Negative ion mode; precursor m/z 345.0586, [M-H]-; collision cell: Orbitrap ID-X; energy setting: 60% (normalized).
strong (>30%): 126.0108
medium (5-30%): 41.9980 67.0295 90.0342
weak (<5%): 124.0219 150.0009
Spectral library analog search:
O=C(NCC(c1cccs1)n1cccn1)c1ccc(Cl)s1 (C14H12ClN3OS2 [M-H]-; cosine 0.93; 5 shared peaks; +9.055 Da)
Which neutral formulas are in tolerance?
C16H15ClN4OS (+1.1 ppm), C14H14N6OS2 (-3.4 ppm), C13H13ClF6N2 (-3.7 ppm), C21H12ClFN2 (-4.1 ppm); 59 CHNOPSFCl formulas within 5 ppm
Identify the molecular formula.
C16H15ClN4OS
Formula, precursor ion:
C16H14ClN4OS-
Exercise: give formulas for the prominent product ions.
90.0342 C6H4N-, 67.0295 C3H3N2-, 41.9980 CNO-
Peaks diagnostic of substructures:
41.9980 = cyanate
Enter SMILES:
O=C(NCC(c1ccsc1)n1cccn1)Nc1ccccc1Cl
